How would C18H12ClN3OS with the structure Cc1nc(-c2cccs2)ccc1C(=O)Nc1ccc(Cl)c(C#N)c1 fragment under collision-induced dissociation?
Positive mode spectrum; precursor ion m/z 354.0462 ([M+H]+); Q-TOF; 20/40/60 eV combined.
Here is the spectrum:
- ABUNDANT (30-100%): 147.027; 174.038 [C10H8NS+]; 202.033 [C11H8NOS+]; 354.047 [C18H13ClN3OS+]
- LESS ABUNDANT (5-30%): 130.065; 173.030 [C10H7NS+]
- LOW ABUNDANCE (0-5%): 92.050 [C6H6N+]; 103.054; 121.011; 140.050; 141.057
